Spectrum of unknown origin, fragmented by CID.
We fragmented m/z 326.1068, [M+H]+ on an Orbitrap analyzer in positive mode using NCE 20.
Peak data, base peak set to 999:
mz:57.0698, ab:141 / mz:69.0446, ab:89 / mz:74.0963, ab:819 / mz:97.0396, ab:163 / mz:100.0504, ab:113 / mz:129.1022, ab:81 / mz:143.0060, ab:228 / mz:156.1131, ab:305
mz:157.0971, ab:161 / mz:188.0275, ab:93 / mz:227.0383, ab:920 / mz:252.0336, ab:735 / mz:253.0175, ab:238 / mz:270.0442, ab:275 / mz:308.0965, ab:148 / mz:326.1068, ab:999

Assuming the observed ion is [M+H]+, M is 326.1068 - 1.0073 = 325.0995 Da.
Of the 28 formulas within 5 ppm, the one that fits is C15H17ClFN3O2 (+0.6 ppm, RDBE 8).
Main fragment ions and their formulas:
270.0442 C11H10ClFN3O2+, loss of butene (C4H8)
252.0336 C11H8ClFN3O+, loss of C4H10O
227.0383 C10H9ClFN2O+, loss of C5H9NO
156.1131 C7H14N3O+, loss of C8H4ClFO
74.0963 C4H12N+, loss of C11H6ClFN2O2
Substructure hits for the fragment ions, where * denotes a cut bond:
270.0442 *NC(=O)Cc1noc(Cc2ccc(F)cc2Cl)n1
227.0383 *Cc1noc(Cc2ccc(F)cc2Cl)n1
74.0963 *NCCCC
Pretty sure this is CCCCNC(=O)Cc1noc(Cc2ccc(F)cc2Cl)n1 - formula checks out as C15H17ClFN3O2.
